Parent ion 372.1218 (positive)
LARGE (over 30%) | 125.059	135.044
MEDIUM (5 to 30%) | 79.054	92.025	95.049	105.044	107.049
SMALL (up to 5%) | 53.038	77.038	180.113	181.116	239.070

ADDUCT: [M+H]+
NEUTRAL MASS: 371.1158
FORMULA: C23H17NO4
FRAGMENTS: 135.044 C8H7O2+, 107.049 C7H7O+, 95.049 C6H7O+, 92.025 C6H4O+, 79.054 C6H7+
CLASS: Phenylpropanoids and polyketides > Isoflavonoids
GROUPS: amide, methoxy, benzene ring
SMILES: COc1cccc(C(=O)Nc2oc3ccccc3c(=O)c2-c2ccccc2)c1
INSTRUMENT: Orbitrap ID-X
COLLISION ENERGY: NCE 60
